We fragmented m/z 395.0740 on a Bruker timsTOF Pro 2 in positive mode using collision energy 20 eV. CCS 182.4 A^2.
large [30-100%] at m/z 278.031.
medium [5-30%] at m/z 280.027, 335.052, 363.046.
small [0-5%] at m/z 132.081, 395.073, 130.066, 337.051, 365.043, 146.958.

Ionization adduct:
[M+H]+
Which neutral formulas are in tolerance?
C10H15F5N6OS2 (-0.4 ppm), C17H10N6O6 (+1.4 ppm), C17H18N2O5S2 (+2.6 ppm), C16H21Cl2FN2O2S (-4.5 ppm), C10H12F6N6O2S (+5.2 ppm); 217 CHNOPSFCl formulas within 10 ppm
State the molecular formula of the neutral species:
C17H18N2O5S2
PRECURSOR_FORMULA:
C17H19N2O5S2+
Main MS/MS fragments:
335.052 C15H15N2O3S2+; 280.027 C12H10NO5S+; 278.031 C13H12NO2S2+
Predicted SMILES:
COC(=O)CNC(=O)C1Cc2ccccc2CN1S(=O)(=O)c1cccs1
